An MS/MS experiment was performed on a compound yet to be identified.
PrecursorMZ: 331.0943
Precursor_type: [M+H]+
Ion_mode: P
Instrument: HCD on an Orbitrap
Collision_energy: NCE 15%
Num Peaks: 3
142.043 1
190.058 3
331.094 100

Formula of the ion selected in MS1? C12H14F3N6S+. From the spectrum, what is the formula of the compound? C12H13F3N6S. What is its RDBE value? 8. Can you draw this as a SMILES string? Cc1nnc(N2CCN(c3cc(C(F)(F)F)ncn3)CC2)s1.
